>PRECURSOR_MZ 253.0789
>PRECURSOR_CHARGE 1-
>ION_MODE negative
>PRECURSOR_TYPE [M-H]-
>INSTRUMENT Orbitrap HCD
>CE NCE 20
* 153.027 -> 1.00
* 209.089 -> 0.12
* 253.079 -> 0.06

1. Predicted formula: C12H12F2N2O2
2. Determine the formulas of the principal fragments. 209.089 C11H11F2N2-, 153.027 C7H3F2N2-
3. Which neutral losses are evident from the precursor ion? CO2 (carbon dioxide) to 209.089
4. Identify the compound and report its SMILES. n1cn(C(C(=O)O)C(C)C)c2cc(F)c(F)cc12
